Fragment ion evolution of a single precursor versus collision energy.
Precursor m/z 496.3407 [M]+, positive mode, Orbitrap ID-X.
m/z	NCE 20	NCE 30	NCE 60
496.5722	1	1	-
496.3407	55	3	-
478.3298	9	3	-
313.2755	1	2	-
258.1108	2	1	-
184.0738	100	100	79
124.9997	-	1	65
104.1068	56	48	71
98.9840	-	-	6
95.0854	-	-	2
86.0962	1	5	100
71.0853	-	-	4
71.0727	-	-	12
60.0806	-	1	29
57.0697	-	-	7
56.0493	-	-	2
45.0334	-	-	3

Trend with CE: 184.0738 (C5H15NO4P+) dominant early, 86.0962 (C5H12N+) dominant late.
{"formula": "C24H51NO7P+", "class": "Glycerophospholipids / Glycerophosphocholines", "smiles": "C(CCC)CCCCCCCCCCCC(=O)OCC(O)COP(=O)(O)OCC[N+](C)(C)C"}
